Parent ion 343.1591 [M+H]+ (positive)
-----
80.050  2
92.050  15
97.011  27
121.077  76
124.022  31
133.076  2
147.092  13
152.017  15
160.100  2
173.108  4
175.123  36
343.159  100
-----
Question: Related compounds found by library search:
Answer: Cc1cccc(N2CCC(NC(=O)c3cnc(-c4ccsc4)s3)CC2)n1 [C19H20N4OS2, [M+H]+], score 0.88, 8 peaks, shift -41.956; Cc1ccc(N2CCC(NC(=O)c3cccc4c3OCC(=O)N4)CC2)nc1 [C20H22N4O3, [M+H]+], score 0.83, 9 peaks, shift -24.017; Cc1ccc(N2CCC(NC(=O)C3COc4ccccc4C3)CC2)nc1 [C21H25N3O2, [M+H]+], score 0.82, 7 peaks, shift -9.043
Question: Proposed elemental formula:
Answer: C18H22N4OS
Question: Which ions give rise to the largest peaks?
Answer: 175.123 C11H15N2+, 124.022 C6H6NS+, 121.077 C7H9N2+
Question: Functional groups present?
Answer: amide, pyridine, piperidine, thiazole
Question: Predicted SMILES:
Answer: Cc1ccc(N2CCC(NC(=O)c3scnc3C3CC3)CC2)nc1
Question: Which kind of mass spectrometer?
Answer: Bruker timsTOF Pro 2
Question: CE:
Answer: stepped 20/40/60 eV
Question: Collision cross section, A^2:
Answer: 185.5
